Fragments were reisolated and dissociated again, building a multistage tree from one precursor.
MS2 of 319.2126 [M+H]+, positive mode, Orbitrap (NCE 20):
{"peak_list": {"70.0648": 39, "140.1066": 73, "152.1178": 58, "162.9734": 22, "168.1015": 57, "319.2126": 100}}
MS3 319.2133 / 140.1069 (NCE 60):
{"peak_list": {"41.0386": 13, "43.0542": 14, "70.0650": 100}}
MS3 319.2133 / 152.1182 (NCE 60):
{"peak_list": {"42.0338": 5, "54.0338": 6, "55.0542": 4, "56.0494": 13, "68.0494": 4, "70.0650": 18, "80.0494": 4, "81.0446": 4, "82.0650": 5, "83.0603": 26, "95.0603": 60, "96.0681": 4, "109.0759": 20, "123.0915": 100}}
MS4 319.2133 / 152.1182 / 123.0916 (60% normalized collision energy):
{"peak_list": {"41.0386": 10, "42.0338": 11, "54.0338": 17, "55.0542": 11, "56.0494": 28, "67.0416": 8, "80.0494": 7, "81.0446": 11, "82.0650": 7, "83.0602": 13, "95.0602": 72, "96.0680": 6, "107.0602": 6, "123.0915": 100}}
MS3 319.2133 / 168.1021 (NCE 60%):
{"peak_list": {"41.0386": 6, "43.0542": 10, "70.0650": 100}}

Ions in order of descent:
C17H27N4O2+, minus C9H13N3O gives C8H14NO+
C17H27N4O2+, minus C9H13NO2 gives C8H14N3+, minus CH3N gives C7H11N2+
C17H27N4O2+, minus C8H13N3 gives C9H14NO2+
Formula: C17H26N4O2
Smiles: CCCC(=O)N1CCCC1C(=O)N1CCC(c2nccn2C)C1
Name: 1-{2-[3-(1-methyl-1H-imidazol-2-yl)pyrrolidine-1-carbonyl]pyrrolidin-1-yl}butan-1-one
